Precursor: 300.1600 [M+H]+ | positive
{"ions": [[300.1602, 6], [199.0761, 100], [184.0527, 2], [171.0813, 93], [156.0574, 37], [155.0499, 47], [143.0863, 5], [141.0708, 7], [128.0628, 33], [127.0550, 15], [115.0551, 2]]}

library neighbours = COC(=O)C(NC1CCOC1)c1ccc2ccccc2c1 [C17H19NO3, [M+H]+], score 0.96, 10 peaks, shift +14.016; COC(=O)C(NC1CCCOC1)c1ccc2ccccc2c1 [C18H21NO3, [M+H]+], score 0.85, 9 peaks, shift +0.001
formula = C18H21NO3
name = methyl 2-(naphthalen-2-yl)-2-[(oxan-4-yl)amino]acetate
smiles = c1(C(NC2CCOCC2)C(=O)OC)ccc2ccccc2c1
instrument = Bruker timsTOF Pro 2
collision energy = 20/40/60 eV combined
ccs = 174.5
